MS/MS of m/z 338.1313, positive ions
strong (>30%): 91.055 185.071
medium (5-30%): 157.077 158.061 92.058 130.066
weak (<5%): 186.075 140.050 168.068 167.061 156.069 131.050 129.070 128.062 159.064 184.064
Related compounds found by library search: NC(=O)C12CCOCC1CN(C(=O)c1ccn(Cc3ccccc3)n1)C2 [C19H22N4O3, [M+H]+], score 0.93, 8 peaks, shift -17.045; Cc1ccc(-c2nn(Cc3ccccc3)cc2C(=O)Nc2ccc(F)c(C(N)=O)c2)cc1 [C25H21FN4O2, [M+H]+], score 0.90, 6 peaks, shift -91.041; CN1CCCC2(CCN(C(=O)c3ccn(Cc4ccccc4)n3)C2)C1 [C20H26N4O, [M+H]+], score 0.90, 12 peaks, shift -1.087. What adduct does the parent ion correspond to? [M+H]+. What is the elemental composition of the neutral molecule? C19H16FN3O2. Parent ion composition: C19H17FN3O2+. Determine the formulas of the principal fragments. 185.071 C11H9N2O+; 157.077 C10H9N2+. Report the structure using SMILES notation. C(c1ccccc1)n1ccc(C(=O)N2CCOc3ccc(F)cc32)n1. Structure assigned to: 4-(1-benzyl-1H-pyrazole-3-carbonyl)-6-fluoro-3,4-dihydro-2H-1,4-benzoxazine. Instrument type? Bruker timsTOF Pro 2. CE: 40 eV.
